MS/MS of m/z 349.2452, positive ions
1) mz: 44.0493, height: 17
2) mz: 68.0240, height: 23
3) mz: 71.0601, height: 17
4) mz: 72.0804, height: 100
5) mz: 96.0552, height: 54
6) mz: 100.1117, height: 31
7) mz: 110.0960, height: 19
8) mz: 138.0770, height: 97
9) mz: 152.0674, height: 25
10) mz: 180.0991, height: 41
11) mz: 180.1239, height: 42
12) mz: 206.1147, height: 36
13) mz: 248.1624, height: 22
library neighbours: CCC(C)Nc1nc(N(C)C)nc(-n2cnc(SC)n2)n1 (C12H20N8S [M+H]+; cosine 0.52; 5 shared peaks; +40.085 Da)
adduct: [M+H]+
candidate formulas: C11H28F4N8 (+1.8 ppm), C15H32N4O5 (+1.9 ppm), C16H28N8O (-2.0 ppm), C18H37ClN2S (+3.8 ppm), C20H35ClF2 (-4.6 ppm); 8 CHNOPSFCl formulas within 5 ppm
formula: C16H28N8O
fragments: 180.1239 C8H14N5+, 138.0770 C5H8N5+, 72.0804 C4H10N+
name: 2-{cyano[4-(ethylamino)-6-(isopropylamino)-1,3,5-triazin-2-yl]amino}-N,N-diethylpropanamide
smiles: CCNc1nc(NC(C)C)nc(N(C#N)C(C)C(=O)N(CC)CC)n1
instrument: Orbitrap ID-X
collision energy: NCE 60
